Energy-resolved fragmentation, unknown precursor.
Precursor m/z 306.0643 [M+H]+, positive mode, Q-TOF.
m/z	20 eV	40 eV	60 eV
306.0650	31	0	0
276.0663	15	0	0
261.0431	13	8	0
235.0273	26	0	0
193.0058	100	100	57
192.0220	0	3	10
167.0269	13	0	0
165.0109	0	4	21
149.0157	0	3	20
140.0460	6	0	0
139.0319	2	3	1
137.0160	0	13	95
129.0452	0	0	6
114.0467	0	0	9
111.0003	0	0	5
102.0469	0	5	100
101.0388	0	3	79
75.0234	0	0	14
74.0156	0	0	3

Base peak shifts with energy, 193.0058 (C10H6ClO2+) first, then 102.0469 (C8H6+) at the top of the ramp.
{"fragments": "193.0058 C10H6ClO2+, 192.0220 C10H7ClNO+, 167.0269 C9H8ClO+, 165.0109 C9H6ClO+, 149.0157 C9H6Cl+, 137.0160 C8H6Cl+, 102.0469 C8H6+, 101.0388 C8H5+", "formula": "C14H12ClN3O3", "name": "5-chloro-N-(4-ethyl-1,2,5-oxadiazol-3-yl)-3-methyl-1-benzofuran-2-carboxamide", "smiles": "CCc1nonc1NC(=O)c1oc2ccc(Cl)cc2c1C"}
